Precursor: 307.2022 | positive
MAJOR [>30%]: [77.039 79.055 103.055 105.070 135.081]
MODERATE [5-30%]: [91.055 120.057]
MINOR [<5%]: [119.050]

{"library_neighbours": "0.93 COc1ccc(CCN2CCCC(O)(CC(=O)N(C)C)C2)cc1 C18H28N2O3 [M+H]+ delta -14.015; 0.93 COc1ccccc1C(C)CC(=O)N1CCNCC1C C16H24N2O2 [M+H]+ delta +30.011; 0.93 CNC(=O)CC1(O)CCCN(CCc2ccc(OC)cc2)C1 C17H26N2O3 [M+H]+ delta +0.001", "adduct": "[M+H]+", "formula": "C17H26N2O3", "precursor_ion": "C17H27N2O3+", "fragments": "135.081 C9H11O+; 120.057 C8H8O+; 119.050 C8H7O+; 105.070 C8H9+; 103.055 C8H7+; 91.055 C7H7+; 79.055 C6H7+; 77.039 C6H5+", "diagnostic_ions": "91.055 = benzyl/tropylium, 77.039 = phenyl", "groups": "carboxylic acid; methoxy; tertiary amine; benzene ring; piperidine", "smiles": "COc1ccc(CCN2CCC(N(C)CC(=O)O)CC2)cc1", "name": "2-({1-[2-(4-methoxyphenyl)ethyl]piperidin-4-yl}(methyl)amino)acetic acid", "instrument": "Bruker timsTOF Pro 2", "collision_energy": "60 eV", "ccs": "167.1"}
